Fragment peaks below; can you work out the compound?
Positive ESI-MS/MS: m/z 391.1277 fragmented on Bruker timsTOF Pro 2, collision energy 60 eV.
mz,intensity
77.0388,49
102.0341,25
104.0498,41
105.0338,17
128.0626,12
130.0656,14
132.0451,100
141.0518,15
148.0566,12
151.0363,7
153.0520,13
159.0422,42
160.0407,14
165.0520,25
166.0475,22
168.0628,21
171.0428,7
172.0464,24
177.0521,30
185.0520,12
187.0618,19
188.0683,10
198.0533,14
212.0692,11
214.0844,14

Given [M+H]+, one obtains M = 391.1277 - 1.0073 = 390.1204 Da.
10 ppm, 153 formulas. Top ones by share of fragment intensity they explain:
C17H18F4N2O4 +0.4 ppm, 100%
C15H15FN8O4 +1.0 ppm, 100%
C12H16F2N8O5 -1.9 ppm, 100%
C20H17F3N2O3 +3.3 ppm, 100%
No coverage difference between C20H17F3N2O3 and C17H18F4N2O4 was observed; formula = C20H17F3N2O3 (+3.3 ppm, RDBE 12).
Diagnostic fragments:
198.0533 C10H7F3N+, loss of C10H11NO3
187.0618 C11H9NO2+, loss of C9H9F3NO
177.0521 C8H8F3O+, loss of C12H10N2O2
159.0422 C8H6F3+, loss of C12H12N2O3
130.0656 C9H8N+, loss of C11H10F3NO3
105.0338 C7H5O+, loss of C13H13F3N2O2
104.0498 C7H6N+, loss of C13H12F3NO3
102.0341 C7H4N+, loss of C13H14F3NO3
77.0388 C6H5+, loss of C14H13F3N2O3; phenyl
Fragment-to-structure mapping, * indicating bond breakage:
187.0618 *C(=O)N1CCOC(c2cccc(*)c2)C1
177.0521 *OC(*)c1cccc(C(F)(F)F)c1
159.0422 *C(*)c1cccc(C(F)(F)F)c1
77.0388 *c1cccc(*)c1
Match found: C20H17F3N2O3 / O=C(Cc1noc2ccccc12)N1CCOC(c2cccc(C(F)(F)F)c2)C1
